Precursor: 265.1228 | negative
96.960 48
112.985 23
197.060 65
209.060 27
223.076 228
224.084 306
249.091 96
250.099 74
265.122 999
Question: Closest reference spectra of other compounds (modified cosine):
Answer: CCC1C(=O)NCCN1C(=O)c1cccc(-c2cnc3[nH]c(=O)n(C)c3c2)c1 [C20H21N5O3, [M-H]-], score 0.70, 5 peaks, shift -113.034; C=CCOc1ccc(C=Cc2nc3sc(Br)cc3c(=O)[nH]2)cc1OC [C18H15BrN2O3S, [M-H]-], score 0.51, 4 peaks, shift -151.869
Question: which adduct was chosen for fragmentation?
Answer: [M-H]-
Question: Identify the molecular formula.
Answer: C18H18O2
Question: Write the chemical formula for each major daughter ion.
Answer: 224.084 C15H12O2-; 223.076 C15H11O2-; 197.060 C13H9O2-
Question: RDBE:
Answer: 10
Question: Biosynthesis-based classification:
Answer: Shikimates and Phenylpropanoids / Lignans
Question: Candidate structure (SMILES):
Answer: C=CCc1ccc(O)c(-c2ccc(O)c(CC=C)c2)c1
Question: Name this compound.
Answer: Honokiol
Question: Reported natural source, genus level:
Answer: Magnolia
Question: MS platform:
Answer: Orbitrap ID-X
Question: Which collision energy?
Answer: NCE 20/45/60 merged
